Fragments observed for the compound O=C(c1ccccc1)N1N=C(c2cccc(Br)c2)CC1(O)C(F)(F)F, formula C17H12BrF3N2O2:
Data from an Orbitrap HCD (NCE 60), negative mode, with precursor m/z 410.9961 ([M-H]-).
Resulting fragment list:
[41.9980,5]
[68.9952,16]
[78.9183,100]
[111.0056,9]
[158.0474,4]
[211.0477,6]
[297.0020,7]
